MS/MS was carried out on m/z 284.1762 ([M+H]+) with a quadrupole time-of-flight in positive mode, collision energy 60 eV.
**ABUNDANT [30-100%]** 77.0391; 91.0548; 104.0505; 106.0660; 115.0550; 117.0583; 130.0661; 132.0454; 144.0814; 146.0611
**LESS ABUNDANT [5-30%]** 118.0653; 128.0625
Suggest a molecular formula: C17H21N3O. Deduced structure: c1c(Cn2nc(C)cc2C)cccc1NC(=O)C1CC1C.
